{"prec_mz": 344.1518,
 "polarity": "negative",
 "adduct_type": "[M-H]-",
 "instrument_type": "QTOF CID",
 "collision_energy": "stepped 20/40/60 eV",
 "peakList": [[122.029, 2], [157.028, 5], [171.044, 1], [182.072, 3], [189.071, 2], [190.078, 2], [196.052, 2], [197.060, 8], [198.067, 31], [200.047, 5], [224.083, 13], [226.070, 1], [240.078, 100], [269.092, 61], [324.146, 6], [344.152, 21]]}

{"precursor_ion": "C17H19FN5O2-", "neutral_losses": "FH (hydrogen fluoride) to 324.146", "formula": "C17H20FN5O2", "rdbe": "10", "smiles": "CC(OCC1CC1)C(=O)Nc1cc(-n2nnnc2C2CC2)ccc1F"}
